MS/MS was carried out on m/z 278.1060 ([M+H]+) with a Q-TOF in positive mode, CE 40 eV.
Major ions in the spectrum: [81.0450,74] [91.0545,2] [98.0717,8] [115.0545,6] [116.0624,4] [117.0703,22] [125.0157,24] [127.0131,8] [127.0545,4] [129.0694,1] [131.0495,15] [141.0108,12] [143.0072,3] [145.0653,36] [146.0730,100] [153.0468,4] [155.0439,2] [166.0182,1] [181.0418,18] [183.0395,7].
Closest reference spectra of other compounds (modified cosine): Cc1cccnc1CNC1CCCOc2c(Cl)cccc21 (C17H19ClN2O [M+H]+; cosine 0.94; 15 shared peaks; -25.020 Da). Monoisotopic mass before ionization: 277.0982. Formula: C14H16ClN3O. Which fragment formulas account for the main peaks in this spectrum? 181.0418 C10H10ClO+, 145.0653 C10H9O+, 141.0108 C7H6ClO+, 131.0495 C9H7O+, 125.0157 C7H6Cl+, 117.0703 C9H9+, 98.0717 C4H8N3+, 81.0450 C4H5N2+. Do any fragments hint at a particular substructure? 125.0157 = chlorobenzyl. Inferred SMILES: Clc1cccc2c1OCCCC2NCc1ncc[nH]1.
